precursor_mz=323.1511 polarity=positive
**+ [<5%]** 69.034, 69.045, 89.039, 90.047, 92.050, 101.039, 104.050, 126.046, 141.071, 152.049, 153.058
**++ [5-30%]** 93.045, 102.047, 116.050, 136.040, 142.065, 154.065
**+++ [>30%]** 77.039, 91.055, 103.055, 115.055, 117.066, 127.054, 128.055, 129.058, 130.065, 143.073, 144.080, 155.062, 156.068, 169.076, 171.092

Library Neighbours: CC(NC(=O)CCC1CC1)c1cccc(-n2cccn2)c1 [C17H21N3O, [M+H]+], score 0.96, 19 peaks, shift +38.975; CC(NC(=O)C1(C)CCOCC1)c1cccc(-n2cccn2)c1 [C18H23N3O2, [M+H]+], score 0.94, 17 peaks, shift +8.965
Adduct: [M+H]+
Formula: C18H18N4O2
Diagnostic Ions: 91.055 = benzyl/tropylium; 77.039 = phenyl
Smiles: C1CC1c1cc(C(=O)NC(C)c2cccc(-n3cccn3)c2)no1
Instrument: Bruker timsTOF Pro 2
Collision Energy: 60 eV
Ccs: 177.8
